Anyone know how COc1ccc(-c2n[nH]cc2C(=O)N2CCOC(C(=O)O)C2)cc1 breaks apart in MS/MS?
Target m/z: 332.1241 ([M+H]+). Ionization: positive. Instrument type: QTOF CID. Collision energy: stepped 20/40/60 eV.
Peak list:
+++ (30-100%) | 201.067 [C11H9N2O2+]
++ (5-30%) | 146.061	174.056	158.048 [C9H6N2O+]	332.124 [C16H18N3O5+]	186.043 [C10H6N2O2+]
+ (0-5%) | 130.050 [C5H8NO3+]
